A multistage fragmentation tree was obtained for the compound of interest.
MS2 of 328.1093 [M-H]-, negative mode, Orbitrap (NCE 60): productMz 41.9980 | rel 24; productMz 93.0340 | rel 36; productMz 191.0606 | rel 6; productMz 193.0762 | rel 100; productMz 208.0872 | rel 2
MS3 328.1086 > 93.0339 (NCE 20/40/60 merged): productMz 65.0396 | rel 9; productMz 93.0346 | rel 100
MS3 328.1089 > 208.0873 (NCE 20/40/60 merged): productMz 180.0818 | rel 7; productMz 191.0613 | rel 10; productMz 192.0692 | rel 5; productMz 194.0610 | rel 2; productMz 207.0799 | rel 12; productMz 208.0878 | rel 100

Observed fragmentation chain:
C20H14N3O2- -(C14H9N3O)-> C6H5O-
C20H14N3O2- -(C7H4O2)-> C13H10N3-
What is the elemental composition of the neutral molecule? C20H15N3O2. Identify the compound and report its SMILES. c1(O)ccc(C(=O)NNc2c3ccccc3nc3ccccc23)cc1.
